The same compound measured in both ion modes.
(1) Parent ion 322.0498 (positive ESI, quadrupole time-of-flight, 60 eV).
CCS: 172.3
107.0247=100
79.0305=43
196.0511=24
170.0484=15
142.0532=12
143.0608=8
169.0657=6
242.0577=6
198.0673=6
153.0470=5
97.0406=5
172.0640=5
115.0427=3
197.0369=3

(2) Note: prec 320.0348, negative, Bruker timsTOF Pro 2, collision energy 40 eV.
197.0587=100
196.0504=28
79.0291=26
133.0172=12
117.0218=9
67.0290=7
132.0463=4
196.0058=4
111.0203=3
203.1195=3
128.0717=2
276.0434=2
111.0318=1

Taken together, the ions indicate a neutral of 321.0425 from 322.0498 as [M+H]+; 321.0421 from 320.0348 as [M-H]-.
{"formula": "C13H11N3O5S", "fragments": "from the [M-H]- precursor, 196.0504 C11H6N3O-; 196.0058 C8H6NO3S-; 133.0172 C7H3NO2-; 117.0218 C7H3NO-; 79.0291 C4H3N2-", "name": "3-methanesulfonyl-5-(pyrimidine-5-amido)benzoic acid", "smiles": "CS(=O)(=O)c1cc(NC(=O)c2cncnc2)cc(C(=O)O)c1"}
